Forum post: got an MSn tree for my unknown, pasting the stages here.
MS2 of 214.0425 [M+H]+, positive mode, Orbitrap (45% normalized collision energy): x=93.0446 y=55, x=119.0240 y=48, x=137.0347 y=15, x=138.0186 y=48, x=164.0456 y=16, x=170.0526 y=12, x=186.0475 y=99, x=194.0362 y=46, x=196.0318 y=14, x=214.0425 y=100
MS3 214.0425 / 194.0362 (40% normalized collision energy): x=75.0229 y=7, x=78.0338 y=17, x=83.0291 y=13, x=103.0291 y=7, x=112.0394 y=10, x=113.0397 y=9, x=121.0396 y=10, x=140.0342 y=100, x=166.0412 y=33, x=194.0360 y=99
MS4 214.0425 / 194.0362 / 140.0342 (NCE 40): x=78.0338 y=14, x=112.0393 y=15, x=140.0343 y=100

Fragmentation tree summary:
C8H6F2N3O2+, minus FH gives C8H5FN3O2+
- What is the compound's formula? C8H5F2N3O2
- Which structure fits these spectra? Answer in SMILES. O=C(O)c1ccc2nnc(C(F)F)n2c1
